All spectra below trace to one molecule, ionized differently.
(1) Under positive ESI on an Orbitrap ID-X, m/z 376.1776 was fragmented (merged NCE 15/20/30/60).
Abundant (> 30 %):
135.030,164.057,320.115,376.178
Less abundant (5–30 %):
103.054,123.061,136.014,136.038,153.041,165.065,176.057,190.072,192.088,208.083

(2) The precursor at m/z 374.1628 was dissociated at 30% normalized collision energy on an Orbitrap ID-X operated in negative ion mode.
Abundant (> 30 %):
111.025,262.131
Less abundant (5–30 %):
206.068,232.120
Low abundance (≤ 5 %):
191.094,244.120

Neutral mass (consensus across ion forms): 375.1703 from 376.1776 as [M+H]+; 375.1701 from 374.1628 as [M-H]-
Elemental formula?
C18H22FN5O3
Fragmentation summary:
from the [M+H]+ precursor, 320.115 C14H15FN5O3+, 190.072 C8H8N5O+, 176.057 C7H6N5O+, 164.057 C6H6N5O+, 135.030 C5H3N4O+
Candidate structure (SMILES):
CC(C)(C)n1ncc2c(=O)[nH]c(NCC(O)COc3ccc(F)cc3)nc21
